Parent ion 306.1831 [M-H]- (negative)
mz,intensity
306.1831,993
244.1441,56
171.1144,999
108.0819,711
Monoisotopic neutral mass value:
307.1896
Molecular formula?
C16H25N3O3
Main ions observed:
244.1441 C14H18N3O-; 171.1144 C8H15N2O2-; 108.0819 C7H10N-
Best-matching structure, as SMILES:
CCCc1[nH]ccc1C(=O)N1CCCC1(COC)C(=O)NC
Which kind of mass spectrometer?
Bruker timsTOF Pro 2
Collision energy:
20 eV
Collision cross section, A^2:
174.4
